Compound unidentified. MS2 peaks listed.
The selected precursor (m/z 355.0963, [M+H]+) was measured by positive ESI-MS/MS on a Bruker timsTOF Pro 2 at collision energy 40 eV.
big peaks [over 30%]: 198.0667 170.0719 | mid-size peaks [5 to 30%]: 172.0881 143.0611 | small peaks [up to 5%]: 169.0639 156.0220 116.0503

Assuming [M+H]+, what neutral mass results? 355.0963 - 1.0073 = 354.0890 Da.
Mass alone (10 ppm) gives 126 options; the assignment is C18H15ClN4O2, error +1.9 ppm, RDBE 13.
Given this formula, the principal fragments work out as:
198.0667 C11H8N3O+, loss of C7H8ClNO
170.0719 C10H8N3+, loss of C8H8ClNO2
156.0220 C7H7ClNO+, loss of C11H9N3O
Substructures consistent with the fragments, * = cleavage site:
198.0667 *C(=O)c1cccc(Nc2cnccn2)c1
170.0719 *c1cccc(Nc2cnccn2)c1
156.0220 *Nc1ccc(Cl)c(OC)c1
Taken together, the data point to COc1cc(NC(=O)c2cccc(Nc3cnccn3)c2)ccc1Cl (C18H15ClN4O2).
